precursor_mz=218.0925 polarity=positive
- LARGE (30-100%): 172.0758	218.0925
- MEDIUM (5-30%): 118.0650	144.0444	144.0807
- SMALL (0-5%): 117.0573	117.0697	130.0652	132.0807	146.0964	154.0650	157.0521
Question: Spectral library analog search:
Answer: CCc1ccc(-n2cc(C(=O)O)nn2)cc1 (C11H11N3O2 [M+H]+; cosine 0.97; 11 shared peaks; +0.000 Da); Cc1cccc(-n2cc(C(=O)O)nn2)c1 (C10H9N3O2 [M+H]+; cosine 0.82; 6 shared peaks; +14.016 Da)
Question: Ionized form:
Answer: [M+H]+
Question: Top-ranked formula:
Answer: C11H11N3O2
Question: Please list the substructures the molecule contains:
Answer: carboxylic acid, benzene ring
Question: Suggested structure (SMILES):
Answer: CCc1ccccc1-n1cc(C(=O)O)nn1
Question: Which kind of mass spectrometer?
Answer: Orbitrap ID-X
Question: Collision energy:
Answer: NCE 15
